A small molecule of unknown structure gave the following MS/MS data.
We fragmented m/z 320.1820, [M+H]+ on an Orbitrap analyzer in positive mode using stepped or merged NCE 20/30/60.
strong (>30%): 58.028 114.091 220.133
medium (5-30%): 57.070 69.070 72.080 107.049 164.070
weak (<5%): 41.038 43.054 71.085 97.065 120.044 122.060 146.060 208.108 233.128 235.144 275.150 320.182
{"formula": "C14H21N7O2", "smiles": "CC(C)(C)NC(=O)COc1ccc(CNn2nnnc2N)cc1"}
